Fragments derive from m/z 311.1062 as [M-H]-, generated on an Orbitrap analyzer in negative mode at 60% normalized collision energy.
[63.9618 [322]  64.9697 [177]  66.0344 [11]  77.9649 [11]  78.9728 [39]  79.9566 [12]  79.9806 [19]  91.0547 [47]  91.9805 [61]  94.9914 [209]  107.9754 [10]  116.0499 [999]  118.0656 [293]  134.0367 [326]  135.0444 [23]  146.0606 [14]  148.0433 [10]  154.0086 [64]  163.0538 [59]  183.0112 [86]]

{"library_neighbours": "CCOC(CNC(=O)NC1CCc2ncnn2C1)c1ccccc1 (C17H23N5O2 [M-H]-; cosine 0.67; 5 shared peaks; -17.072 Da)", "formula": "C14H20N2O4S", "fragments": "134.0367 C8H6O2-, 118.0656 C8H8N-, 116.0499 C8H6N-, 94.9914 H3N2O2S-, 63.9618 O2S-", "groups": "carboxylic acid, sulfonamide, benzene ring, piperidine", "smiles": "O=C(O)c1cccc(CCNS(=O)(=O)N2CCCCC2)c1"}
